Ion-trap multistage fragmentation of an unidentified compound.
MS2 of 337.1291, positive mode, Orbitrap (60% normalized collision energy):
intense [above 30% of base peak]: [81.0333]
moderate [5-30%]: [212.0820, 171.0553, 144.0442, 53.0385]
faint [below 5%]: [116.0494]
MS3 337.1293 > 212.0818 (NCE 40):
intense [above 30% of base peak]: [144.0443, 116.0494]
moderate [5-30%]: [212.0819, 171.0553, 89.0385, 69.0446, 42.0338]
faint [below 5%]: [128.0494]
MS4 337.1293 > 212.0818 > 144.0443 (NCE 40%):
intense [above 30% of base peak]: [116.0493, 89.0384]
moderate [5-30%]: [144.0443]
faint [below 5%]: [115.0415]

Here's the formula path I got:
C18H17N4O3+ -(C6H7NO2)-> C12H10N3O+
{"adduct": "[M+H]+", "formula": "C18H16N4O3", "smiles": "C(C(=O)NCc1ccco1)n1c(-c2nnc(C)o2)cc2ccccc21"}
